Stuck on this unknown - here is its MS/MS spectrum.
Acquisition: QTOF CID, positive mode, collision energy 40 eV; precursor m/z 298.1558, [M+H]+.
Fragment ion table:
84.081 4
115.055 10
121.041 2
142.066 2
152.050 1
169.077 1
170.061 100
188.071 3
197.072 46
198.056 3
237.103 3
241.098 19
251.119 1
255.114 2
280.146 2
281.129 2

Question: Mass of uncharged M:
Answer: 297.1477
Question: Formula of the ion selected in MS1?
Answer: C17H20N3O2+
Question: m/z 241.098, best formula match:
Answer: C14H13N2O2+
Question: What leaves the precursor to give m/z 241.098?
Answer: C3H7N
Question: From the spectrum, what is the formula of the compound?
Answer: C17H19N3O2
Question: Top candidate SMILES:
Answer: CC1CN(C(=O)c2cc(Oc3ccccc3)ccn2)CCN1
